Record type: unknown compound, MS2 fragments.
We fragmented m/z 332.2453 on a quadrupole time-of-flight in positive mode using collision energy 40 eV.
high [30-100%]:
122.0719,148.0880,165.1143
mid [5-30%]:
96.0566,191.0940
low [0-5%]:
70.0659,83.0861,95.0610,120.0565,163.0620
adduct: [M+H]+
formula: C18H29N5O
rdbe: 7
name: N-(4-propylcyclohexyl)-4-(pyridazin-3-yl)piperazine-1-carboxamide
smiles: CCCC1CCC(NC(=O)N2CCN(c3cccnn3)CC2)CC1
